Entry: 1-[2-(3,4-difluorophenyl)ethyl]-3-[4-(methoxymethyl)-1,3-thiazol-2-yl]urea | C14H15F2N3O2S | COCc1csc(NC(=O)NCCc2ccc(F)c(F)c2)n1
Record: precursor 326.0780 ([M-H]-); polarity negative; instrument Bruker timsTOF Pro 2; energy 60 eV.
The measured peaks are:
LARGE [>30%]: 83.991 [C3H2NS-]; 95.026; 111.002 [C4H3N2S-]. MEDIUM [5-30%]: 77.014; 97.995 [C3H2N2S-]. SMALL [<5%]: 81.975 [C3NS-]; 113.018 [C4H5N2S-].
Ion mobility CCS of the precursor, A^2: 177.2
